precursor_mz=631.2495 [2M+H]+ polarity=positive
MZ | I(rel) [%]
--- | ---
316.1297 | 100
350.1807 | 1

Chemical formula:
C16H17N3O4
Main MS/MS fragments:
316.1297 C16H18N3O4+
Instrument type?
Bruker timsTOF Pro 2
Collision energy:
20 eV
Collision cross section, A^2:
245.2
